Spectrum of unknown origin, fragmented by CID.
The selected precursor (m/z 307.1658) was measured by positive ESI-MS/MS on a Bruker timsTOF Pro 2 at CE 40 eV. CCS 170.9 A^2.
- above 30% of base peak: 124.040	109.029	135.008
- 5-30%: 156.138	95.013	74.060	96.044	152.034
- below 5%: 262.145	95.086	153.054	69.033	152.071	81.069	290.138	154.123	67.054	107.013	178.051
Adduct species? [M+H]+. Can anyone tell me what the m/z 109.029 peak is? C6H5O2+. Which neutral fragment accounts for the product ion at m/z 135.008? C9H20N2O. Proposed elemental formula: C16H22N2O4. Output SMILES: NC(=O)Cc1occc1C(=O)N1CCOCC(C2CCC2)C1.
